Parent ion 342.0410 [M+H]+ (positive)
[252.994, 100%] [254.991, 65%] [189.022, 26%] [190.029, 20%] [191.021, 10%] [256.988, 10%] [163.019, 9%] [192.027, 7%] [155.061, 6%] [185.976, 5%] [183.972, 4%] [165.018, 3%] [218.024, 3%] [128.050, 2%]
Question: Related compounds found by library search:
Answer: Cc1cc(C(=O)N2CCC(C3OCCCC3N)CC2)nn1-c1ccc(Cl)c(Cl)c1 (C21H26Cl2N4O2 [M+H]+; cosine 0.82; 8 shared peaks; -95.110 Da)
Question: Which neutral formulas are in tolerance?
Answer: C14H13Cl2N3O3 (+1.0 ppm), C15H8ClN5O3 (+6.3 ppm), C9H15ClF3NO5S (+7.5 ppm); 113 CHNOPSFCl formulas within 10 ppm
Question: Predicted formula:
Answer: C14H13Cl2N3O3
Question: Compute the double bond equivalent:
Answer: 9
Question: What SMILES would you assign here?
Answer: Cc1cc(C(=O)OC(C)C(N)=O)nn1-c1ccc(Cl)cc1Cl
Question: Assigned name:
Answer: 1-carbamoylethyl 1-(2,4-dichlorophenyl)-5-methyl-1H-pyrazole-3-carboxylate
Question: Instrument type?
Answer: Bruker timsTOF Pro 2
Question: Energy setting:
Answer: stepped 20/40/60 eV
Question: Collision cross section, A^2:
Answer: 173.4
